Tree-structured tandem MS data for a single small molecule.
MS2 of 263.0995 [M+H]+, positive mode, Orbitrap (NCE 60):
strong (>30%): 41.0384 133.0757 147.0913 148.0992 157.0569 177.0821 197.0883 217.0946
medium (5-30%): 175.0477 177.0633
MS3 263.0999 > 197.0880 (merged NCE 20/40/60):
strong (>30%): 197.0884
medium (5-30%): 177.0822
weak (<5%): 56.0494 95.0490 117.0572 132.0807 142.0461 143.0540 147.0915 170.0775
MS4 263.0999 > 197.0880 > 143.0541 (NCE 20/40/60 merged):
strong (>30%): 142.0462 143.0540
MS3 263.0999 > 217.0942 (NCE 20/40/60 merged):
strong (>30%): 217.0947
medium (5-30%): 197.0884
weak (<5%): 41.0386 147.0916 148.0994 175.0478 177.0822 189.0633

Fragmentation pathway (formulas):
C11H14F3N2O2+ -(CH3FO2)-> C10H11F2N2+
C11H14F3N2O2+ -(CH2O2)-> C10H12F3N2+
1. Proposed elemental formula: C11H13F3N2O2
2. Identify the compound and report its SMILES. CCC(C(=O)O)n1nc(C(F)(F)F)c2c1CCC2
